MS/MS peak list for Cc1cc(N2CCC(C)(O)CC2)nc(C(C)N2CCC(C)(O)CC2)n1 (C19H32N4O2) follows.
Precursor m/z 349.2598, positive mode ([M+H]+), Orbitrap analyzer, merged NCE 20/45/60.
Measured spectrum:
349.2593/1.00;331.2487/0.13;263.1865/0.75;234.1600/0.62;208.1444/0.50;148.0867/0.29;142.1225/0.32;98.0962/0.16
